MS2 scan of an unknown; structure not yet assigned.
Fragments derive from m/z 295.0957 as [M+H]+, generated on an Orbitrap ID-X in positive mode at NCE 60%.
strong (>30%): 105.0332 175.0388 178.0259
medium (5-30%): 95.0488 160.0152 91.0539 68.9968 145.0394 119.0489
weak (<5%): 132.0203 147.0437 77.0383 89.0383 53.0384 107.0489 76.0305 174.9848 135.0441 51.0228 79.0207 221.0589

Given [M+H]+, one obtains M = 295.0957 - 1.0073 = 294.0884 Da.
How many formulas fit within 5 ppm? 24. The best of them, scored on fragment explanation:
C13H15ClN4O2 +0.2 ppm, 82%
C8H12F2N6O4 -1.3 ppm, 97%
C18H14O4 -2.7 ppm, 97%
C9H16FN4O4P -3.0 ppm, 96%
Equal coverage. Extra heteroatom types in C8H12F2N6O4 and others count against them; C18H14O4 stands (-2.7 ppm, RDBE 12).
Major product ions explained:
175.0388 C10H7O3+, loss of C8H8O
160.0152 C9H4O3+, loss of C9H11O
147.0437 C9H7O2+, loss of C9H8O2
132.0203 C8H4O2+, loss of C10H11O2
119.0489 C8H7O+, loss of C10H8O3
105.0332 C7H5O+, loss of C11H10O3; benzoyl
91.0539 C7H7+, loss of C11H8O4
77.0383 C6H5+, loss of C12H10O4; phenyl
68.9968 C3HO2+, loss of C15H14O2
Identity: Pongamol, C18H14O4, structure COc1c(C(=O)CC(=O)c2ccccc2)ccc2occc12.
Identify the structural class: Phenylpropanoids and polyketides / Linear 1,3-diarylpropanoids
